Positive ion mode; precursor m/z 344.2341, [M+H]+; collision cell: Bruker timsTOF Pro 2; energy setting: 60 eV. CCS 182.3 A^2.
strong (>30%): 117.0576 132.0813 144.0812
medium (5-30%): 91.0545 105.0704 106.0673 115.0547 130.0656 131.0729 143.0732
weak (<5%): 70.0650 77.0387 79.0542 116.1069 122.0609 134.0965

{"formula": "C20H29N3O2", "smiles": "C=CCN1CCC(Nc2ccccc2CN2CCC(CO)CC2)C1=O"}
